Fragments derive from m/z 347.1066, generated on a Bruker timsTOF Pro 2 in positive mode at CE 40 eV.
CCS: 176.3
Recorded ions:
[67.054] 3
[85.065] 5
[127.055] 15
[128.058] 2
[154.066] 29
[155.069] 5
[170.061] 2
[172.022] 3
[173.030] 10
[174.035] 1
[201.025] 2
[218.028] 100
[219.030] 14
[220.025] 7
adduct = [M+H]+
formula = C17H18N2O4S
smiles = O=C(CN1c2cccc3cccc(c23)S1(=O)=O)NC1CCOCC1
